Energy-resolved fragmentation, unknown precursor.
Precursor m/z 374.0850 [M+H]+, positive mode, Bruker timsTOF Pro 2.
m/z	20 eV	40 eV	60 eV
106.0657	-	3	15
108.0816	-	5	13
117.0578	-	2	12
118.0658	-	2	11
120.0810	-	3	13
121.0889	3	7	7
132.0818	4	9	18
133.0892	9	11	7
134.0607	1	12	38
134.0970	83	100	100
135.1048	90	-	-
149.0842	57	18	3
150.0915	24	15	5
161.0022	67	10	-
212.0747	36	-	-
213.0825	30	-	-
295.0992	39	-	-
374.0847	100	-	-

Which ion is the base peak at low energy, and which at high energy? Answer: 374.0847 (C14H20N3O5S2+) and 134.0970 (C9H12N+), respectively.
- Peak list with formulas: 295.0992 C13H17N3O3S+, 213.0825 C10H15NO2S+, 212.0747 C10H14NO2S+, 161.0022 C4H5N2O3S+, 135.1048 C9H13N+, 134.0970 C9H12N+, 133.0892 C9H11N+, 132.0818 C9H10N+
- Formula: C14H19N3O5S2
- Can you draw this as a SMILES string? Cc1cc(C)c(NS(C)(=O)=O)c(C)c1S(=O)(=O)Nc1nocc1C
